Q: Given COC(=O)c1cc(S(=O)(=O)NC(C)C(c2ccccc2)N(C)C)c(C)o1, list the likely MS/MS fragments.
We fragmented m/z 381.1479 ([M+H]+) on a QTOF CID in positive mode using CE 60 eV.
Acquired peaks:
Medium (5-30%):
68.026 / 91.055 [C7H7+] / 116.063 [C9H8+] / 117.071 [C9H9+] / 127.040 [C6H7O3+] / 133.089 [C9H11N+] / 134.097 [C9H12N+] / 155.050 / 169.065 / 229.087
Strong (30-100%):
83.049 [C5H7O+] / 115.055 [C9H7+] / 117.058 [C8H7N+] / 132.082 [C9H10N+] / 141.071 / 155.035
